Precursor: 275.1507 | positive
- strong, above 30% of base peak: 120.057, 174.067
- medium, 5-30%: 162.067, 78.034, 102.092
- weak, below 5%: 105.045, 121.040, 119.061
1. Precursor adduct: [M+H]+
2. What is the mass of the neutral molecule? 274.1430
3. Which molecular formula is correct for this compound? C14H18N4O2
4. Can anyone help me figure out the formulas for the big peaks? 174.067 C9H8N3O+; 162.067 C8H8N3O+; 120.057 C6H6N3+
5. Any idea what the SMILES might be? CC(C)(C)C(=O)NCCc1nc(-c2ccccn2)no1
6. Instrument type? Bruker timsTOF Pro 2
7. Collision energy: 40 eV
8. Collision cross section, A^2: 159.2
